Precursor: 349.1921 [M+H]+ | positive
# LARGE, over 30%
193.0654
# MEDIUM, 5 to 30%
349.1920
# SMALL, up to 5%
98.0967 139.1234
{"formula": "C22H24N2O2", "fragments": "193.0654 C14H9O+", "smiles": "CC(=O)NCC1CCN(C(=O)c2ccc3c(c2)Cc2ccccc2-3)CC1", "name": "N-{[1-(9H-fluorene-2-carbonyl)piperidin-4-yl]methyl}acetamide", "instrument": "Bruker timsTOF Pro 2", "collision_energy": "20 eV", "ccs": "189.8"}
